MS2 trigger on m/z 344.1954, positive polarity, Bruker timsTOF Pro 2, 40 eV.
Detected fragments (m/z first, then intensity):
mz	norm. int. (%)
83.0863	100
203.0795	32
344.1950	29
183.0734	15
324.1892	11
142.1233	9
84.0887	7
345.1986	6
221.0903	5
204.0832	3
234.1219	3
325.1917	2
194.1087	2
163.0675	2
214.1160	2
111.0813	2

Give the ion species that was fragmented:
[M+H]+
Which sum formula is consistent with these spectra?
C17H24F3N3O
Predicted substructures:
amide; imidazole; trifluoromethyl
SMILES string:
CN(CC1CCc2nc(C(F)(F)F)cn2C1)C(=O)C1(C)CCCC1
